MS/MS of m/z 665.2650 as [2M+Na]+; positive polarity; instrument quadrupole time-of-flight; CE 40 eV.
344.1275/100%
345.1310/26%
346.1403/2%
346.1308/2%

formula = C17H20FNO4
rdbe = 8
